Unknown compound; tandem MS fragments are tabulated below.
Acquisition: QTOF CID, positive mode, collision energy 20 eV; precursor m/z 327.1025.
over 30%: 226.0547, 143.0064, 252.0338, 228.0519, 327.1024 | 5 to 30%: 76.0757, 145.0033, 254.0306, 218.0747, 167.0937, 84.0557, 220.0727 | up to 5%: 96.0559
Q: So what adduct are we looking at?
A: [M+H]+
Q: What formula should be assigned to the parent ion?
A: C14H17ClFN4O2+
Q: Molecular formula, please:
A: C14H16ClFN4O2
Q: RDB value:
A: 8
Q: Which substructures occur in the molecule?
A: alcohol, urea, benzene ring, pyrazole, aryl fluoride, aryl chloride
Q: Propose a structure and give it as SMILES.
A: CC(CO)NC(=O)Nc1ccnn1Cc1ccc(Cl)c(F)c1
Q: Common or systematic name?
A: 1-{1-[(4-chloro-3-fluorophenyl)methyl]-1H-pyrazol-5-yl}-3-[(2S)-1-hydroxypropan-2-yl]urea
